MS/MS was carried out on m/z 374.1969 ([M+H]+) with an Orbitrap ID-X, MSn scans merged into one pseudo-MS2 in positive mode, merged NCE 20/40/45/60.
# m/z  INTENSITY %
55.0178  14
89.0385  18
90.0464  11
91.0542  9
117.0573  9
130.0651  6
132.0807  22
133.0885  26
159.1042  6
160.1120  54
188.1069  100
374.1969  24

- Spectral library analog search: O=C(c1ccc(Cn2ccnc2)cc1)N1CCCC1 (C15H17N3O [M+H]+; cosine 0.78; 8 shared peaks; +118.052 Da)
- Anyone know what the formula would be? C22H23N5O
- Key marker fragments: 91.0542 = benzyl/tropylium
- Translate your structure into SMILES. C1CCCN(c2cccc(CNc3cc(-c4ccccn4)nc(C)n3)c2)C1=O
